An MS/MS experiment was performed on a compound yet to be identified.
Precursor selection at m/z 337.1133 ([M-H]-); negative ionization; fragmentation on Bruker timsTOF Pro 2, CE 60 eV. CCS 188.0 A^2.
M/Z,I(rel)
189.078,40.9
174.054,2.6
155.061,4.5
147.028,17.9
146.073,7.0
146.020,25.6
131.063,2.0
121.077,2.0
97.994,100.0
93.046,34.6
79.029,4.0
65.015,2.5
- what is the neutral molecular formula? C18H18N4OS
- Compound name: N-(4-benzyl-1,3-thiazol-2-yl)-4-(propan-2-yl)pyrimidine-5-carboxamide
- Connectivity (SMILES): CC(C)c1ncncc1C(=O)Nc1nc(Cc2ccccc2)cs1
